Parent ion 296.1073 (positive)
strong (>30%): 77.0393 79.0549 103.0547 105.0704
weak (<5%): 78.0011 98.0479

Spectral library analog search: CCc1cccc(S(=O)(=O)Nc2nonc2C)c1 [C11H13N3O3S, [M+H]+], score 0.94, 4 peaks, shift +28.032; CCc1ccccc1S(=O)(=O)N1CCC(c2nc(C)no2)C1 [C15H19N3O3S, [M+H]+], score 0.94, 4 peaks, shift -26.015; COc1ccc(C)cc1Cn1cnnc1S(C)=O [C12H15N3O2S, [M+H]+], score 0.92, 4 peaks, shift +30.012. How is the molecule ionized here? [M+H]+. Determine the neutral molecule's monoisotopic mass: 295.0991. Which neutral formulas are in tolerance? C11H22NO4PS (-2.3 ppm), C7H16F3N3O6 (+3.1 ppm), C13H17N3O3S (+3.3 ppm), C11H14FN7S (-5.1 ppm), C6H17F3N5O3P (-7.1 ppm); 36 CHNOPSFCl formulas within 10 ppm. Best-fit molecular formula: C13H17N3O3S. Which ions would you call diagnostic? 77.0393 = phenyl. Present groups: sulfonamide; benzene ring. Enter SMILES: S(=O)(=O)(c1c(N)noc1C)N(C)C(C)c1ccccc1. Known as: 3-amino-N,5-dimethyl-N-(1-phenylethyl)-1,2-oxazole-4-sulfonamide. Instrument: Bruker timsTOF Pro 2. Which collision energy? 60 eV. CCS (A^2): 162.1.
